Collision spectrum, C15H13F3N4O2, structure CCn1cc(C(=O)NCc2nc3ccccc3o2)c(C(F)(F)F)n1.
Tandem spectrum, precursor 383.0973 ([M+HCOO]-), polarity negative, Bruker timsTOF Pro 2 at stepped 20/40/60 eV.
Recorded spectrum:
118.030 [35] C7H4NO-
163.048 [10] C6H6F3N2-
173.035 [10] C9H5N2O2-
201.016 [4]
230.054 [17]
289.054 [7] C13H7F2N4O2-
309.060 [9] C13H8F3N4O2-
337.091 [100] C15H12F3N4O2-
CCS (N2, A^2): 187.3
